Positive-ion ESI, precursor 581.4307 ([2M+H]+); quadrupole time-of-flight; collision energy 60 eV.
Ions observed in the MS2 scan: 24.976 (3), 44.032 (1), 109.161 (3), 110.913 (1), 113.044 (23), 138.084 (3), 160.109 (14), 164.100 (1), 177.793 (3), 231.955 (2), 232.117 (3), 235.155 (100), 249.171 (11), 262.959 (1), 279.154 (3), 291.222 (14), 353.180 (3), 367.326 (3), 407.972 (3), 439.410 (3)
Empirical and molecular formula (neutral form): C16H26N4O. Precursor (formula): C32H53N8O2+. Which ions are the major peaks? 249.171 C13H21N4O+; 235.155 C12H19N4O+. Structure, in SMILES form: CC(C)(C)n1cnc(C(=O)N2CCCC23CCCCC3)n1.
